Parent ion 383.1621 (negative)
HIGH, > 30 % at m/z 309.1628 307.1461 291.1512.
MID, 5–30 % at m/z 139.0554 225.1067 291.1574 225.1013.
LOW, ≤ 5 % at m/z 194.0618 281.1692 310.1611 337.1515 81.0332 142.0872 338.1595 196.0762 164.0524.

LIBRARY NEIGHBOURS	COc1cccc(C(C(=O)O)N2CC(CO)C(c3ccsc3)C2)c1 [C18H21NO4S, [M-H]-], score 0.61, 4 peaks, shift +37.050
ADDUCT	[M+HCOO]-
FORMULA	C17H23FN2O4
FRAGMENTS	309.1628 C16H22FN2O3-, 307.1461 C16H20FN2O3-, 291.1512 C16H20FN2O2-
GROUPS	amide; lactam; alcohol; methoxy; benzene ring; aryl fluoride
SMILES	COCc1cc(CNC(=O)CN2CCCCC(O)C2=O)ccc1F
INSTRUMENT	Bruker timsTOF Pro 2
COLLISION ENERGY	40 eV
CCS	187.8
